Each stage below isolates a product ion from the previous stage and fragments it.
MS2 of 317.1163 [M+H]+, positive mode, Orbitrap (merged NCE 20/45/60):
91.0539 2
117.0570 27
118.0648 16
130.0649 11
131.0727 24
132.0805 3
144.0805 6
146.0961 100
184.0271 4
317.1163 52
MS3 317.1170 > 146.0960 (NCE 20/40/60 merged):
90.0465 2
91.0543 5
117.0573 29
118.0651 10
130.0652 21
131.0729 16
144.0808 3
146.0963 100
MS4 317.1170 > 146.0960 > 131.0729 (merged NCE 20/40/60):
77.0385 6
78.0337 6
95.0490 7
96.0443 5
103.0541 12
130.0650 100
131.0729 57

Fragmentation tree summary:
C16H18ClN4O+ -(C6H6ClN3O)-> C10H12N+ -(CH3)-> C9H9N+
Q: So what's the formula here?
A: C16H17ClN4O
Q: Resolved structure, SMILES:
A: NC(=O)c1cnc(N2CCC(c3ccccn3)CC2)c(Cl)c1
